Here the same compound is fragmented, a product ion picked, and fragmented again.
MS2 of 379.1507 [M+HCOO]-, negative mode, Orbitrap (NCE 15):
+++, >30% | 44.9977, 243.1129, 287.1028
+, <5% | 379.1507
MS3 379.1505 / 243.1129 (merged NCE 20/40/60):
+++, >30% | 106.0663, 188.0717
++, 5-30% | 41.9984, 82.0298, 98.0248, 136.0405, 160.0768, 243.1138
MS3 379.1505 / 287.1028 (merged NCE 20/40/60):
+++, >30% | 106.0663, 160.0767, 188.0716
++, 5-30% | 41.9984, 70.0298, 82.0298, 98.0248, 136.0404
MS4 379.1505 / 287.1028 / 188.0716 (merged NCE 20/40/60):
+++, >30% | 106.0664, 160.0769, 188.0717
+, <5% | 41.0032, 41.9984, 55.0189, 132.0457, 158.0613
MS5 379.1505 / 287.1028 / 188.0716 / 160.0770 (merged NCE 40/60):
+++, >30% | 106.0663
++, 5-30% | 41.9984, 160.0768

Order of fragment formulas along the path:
C18H23N2O7-, minus C4H8O5 gives C14H15N2O2-
C18H23N2O7-, minus C3H8O3 gives C15H15N2O4-, minus C4H5NO2 gives C11H10NO2-, minus CO gives C10H10NO-
{"formula": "C17H22N2O5", "smiles": "CCOC(=O)CCC(=O)NCC1CN(c2ccc(C)cc2)C(=O)O1"}
